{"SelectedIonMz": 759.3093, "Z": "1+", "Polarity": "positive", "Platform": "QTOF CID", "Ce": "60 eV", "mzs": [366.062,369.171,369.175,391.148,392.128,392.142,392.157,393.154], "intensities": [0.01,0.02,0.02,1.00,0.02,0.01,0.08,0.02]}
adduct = [2M+Na]+
formula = C18H20N6O3
